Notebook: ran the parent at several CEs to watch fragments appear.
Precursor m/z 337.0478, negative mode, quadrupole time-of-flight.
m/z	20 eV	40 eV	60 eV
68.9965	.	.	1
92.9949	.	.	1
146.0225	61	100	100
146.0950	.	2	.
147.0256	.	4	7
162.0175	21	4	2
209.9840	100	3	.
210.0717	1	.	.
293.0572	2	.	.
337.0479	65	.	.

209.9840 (C6H3F3NO2S-) dominates at low energy and 146.0225 (C6H3F3N-) at high energy.
Adduct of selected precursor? [M-H]-. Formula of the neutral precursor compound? C12H13F3N2O4S. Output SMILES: O=C(O)C1CCCCN1S(=O)(=O)c1cccnc1C(F)(F)F.
